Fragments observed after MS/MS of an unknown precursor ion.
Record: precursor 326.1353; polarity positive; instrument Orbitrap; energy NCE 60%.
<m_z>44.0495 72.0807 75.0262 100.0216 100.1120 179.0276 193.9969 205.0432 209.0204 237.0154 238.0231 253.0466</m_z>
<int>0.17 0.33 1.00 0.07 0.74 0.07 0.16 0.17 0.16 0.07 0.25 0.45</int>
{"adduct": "[M+H]+", "formula": "C15H23N3OS2", "smiles": "c1(C)sc2nc(SC)nc(OCCN(CC)CC)c2c1C"}
